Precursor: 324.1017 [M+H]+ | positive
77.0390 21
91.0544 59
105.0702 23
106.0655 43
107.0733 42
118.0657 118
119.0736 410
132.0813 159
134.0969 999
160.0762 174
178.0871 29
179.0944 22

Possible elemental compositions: C14H17N3O4S (+1.4 ppm), C14H15ClFN5O (-1.5 ppm), C8H20Cl2FN5O3 (+5.3 ppm), C16H18ClNO4 (+6.2 ppm), C10H13N9O2S (+9.7 ppm); 63 CHNOPSFCl formulas within 10 ppm
Neutral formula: C14H17N3O4S
What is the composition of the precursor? C14H18N3O4S+
MS2 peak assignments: 160.0762 C10H10NO+; 134.0969 C9H12N+; 119.0736 C8H9N+
What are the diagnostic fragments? 91.0544 = benzyl/tropylium, 77.0390 = phenyl
Proposed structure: CN(c1cccc(CCC(=O)O)c1)S(=O)(=O)c1ccn(C)n1
Instrument: Bruker timsTOF Pro 2
Which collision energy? 60 eV
CCS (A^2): 160.9
